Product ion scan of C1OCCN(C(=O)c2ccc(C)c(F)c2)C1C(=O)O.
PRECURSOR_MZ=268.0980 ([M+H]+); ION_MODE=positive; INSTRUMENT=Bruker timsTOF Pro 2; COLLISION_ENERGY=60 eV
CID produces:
83.0301 ... 42 | 89.0389 ... 4 "C7H5+" | 109.0457 ... 100 "C7H6F+" | 137.0405 ... 9 "C8H6FO+"
CCS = 157.1
